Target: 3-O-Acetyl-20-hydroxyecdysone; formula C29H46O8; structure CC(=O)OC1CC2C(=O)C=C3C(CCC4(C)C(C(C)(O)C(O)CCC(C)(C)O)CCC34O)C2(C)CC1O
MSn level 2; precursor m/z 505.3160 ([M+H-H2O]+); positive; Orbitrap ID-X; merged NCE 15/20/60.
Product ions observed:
>30% | 81.0694 / 225.1272 / 343.1899 / 395.2212 / 451.2839 / 469.2941
5-30% | 69.0694 / 99.0799 / 127.1110 / 145.1008 / 197.1323 / 283.1691 / 391.2628 / 409.2728 / 413.2323 / 505.3154
